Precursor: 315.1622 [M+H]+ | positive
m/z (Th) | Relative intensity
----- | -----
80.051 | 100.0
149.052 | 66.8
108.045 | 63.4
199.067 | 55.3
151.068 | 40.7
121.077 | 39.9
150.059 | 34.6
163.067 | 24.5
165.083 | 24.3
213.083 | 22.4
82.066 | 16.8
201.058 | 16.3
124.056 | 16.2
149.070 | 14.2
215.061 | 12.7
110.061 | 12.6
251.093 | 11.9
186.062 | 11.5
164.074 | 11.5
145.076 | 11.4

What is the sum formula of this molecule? C17H19FN4O. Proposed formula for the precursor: C17H20FN4O+. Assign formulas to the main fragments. 251.093 C14H11N4O+; 165.083 C9H10FN2+; 163.067 C9H8FN2+; 151.068 C8H8FN2+; 150.059 C8H7FN2+; 149.070 C8H9N2O+; 149.052 C8H6FN2+; 124.056 C7H7FN+. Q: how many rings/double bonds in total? 10. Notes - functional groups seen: amide; aniline nitrogen; benzene ring; pyrimidine; aryl fluoride. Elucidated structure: CCc1nc(C)ncc1C(=O)N1CCN(C)c2ccc(F)cc21. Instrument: Bruker timsTOF Pro 2. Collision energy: 60 eV. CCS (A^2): 171.7.
